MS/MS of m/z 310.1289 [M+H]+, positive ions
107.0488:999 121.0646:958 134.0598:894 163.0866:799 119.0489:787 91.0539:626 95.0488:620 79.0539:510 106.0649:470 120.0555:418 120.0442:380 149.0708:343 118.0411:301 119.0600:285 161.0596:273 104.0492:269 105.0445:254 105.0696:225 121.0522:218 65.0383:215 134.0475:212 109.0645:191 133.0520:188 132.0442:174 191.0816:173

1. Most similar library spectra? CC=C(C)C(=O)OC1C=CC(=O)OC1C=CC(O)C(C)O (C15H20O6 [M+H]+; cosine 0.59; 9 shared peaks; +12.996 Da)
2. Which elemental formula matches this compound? C16H15N5O2
3. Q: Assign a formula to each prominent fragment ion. 163.0866 C9H11N2O+, 134.0598 C8H8NO+, 119.0489 C8H7O+, 107.0488 C7H7O+, 106.0649 C7H8N+, 95.0488 C6H7O+, 91.0539 C7H7+, 79.0539 C6H7+
4. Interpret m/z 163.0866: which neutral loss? C7H5N3O
5. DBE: 12
6. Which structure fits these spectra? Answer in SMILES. COc1ccccc1C=NNC(=O)Cn1nc2ccccc2n1
7. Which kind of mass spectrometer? Orbitrap ID-X
8. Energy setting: NCE 60%
